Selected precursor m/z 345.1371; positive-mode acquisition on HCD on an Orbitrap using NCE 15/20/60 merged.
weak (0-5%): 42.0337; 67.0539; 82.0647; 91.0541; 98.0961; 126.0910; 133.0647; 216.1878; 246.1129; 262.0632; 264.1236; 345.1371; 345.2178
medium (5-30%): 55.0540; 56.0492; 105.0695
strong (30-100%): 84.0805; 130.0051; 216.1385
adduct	[M+H]+
formula	C19H21ClN2O2
smiles	O=C(CCc1ccccc1)N1CCC(Oc2ccncc2Cl)CC1
